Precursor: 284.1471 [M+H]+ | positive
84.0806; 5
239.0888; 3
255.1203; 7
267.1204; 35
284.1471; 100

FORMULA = C18H21NS
GROUPS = secondary amine, benzene ring, piperidine
SMILES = S(c1ccc(C)cc1)c1ccccc1C1CCNCC1
NAME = Tedatioxetine
INSTRUMENT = Orbitrap ID-X
COLLISION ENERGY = NCE 20%
